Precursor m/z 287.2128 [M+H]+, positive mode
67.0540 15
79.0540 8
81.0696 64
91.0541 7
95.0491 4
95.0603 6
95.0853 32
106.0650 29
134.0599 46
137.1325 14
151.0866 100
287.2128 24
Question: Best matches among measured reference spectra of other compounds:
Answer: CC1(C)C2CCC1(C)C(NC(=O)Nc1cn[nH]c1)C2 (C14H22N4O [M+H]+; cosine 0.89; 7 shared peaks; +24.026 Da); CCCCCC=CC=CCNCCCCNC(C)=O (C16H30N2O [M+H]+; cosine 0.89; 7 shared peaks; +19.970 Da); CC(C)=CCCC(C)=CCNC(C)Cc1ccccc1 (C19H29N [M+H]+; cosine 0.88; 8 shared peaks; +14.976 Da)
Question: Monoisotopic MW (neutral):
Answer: 286.2045
Question: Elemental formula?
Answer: C18H26N2O
Question: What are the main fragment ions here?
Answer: 151.0866 C8H11N2O+, 134.0599 C8H8NO+, 81.0696 C6H9+
Question: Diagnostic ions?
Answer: 91.0541 = benzyl/tropylium
Question: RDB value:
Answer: 7
Question: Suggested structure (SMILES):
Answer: NC(=O)c1ccc(CNC2CCCCC23CCCC3)cc1
Question: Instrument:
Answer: Orbitrap ID-X, MSn scans merged into one pseudo-MS2
Question: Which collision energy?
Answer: stepped or merged NCE 20/30/40/60
